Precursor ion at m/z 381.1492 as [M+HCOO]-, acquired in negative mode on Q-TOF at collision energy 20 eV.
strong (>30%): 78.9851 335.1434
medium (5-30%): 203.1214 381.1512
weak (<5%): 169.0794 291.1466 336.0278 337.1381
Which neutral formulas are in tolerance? C17H24N2O3S (+0.7 ppm), C15H26FO5P (+2.4 ppm), C9H20F4N6O3 (-6.9 ppm), C11H24ClF3N4O2 (-8.9 ppm); 50 CHNOPSFCl formulas within 10 ppm
Which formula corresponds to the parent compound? C17H24N2O3S
Fragmentation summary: 335.1434 C17H23N2O3S-, 78.9851 CH3O2S-
Connectivity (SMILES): CS(=O)(=O)C1CCN(C(=O)NCC2CC(c3ccccc3)C2)C1
